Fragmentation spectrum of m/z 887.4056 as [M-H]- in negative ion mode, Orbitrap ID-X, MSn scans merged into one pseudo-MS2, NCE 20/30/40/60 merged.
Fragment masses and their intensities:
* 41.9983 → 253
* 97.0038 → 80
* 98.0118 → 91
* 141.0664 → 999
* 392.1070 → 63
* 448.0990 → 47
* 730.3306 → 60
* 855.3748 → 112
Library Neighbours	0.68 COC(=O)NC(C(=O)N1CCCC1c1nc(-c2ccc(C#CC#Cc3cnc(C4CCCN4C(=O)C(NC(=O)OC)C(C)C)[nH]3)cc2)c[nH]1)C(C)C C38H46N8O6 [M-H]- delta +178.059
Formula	C49H54F2N8O6
Fragments	141.0664 C6H9N2O2-, 41.9983 CNO-
Diagnostic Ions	41.9983 = cyanate
Class	Benzenoids > Fluorenes
Smiles	C1(c2nc3ccc(-c4ccc5c(c4)C(F)(F)c4cc(-c6cnc(C7CC8(CC8)CN7C(=O)C(NC(=O)OC)C(C)C)[nH]6)ccc4-5)cc3[nH]2)C2CCC(C2)N1C(=O)C(NC(=O)OC)C(C)C
Name	Ledipasvir
